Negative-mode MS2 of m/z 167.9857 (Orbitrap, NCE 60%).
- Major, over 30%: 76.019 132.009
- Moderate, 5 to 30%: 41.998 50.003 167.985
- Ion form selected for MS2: [M-H]-
- Proposed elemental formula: C7H4ClNO2
- Identify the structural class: Organoheterocyclic compounds > Benzoxazoles > Benzoxazolones
- Please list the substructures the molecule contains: benzene ring; aryl chloride
- Translate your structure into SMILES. O=c1[nH]c2cc(Cl)ccc2o1
- What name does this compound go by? chlorzoxazone
